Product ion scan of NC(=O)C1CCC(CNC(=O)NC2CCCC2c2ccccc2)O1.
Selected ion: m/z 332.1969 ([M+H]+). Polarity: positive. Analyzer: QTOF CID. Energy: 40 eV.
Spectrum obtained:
- strong [> 30 %]: 91.055 [C7H7+], 100.076 [C5H10NO+], 128.071 [C6H10NO2+], 145.100
- medium [5–30 %]: 82.066 [C5H8N+], 83.050 [C5H7O+], 98.061 [C5H8NO+], 126.055 [C6H8NO2+]
Ion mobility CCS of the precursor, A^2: 176.9
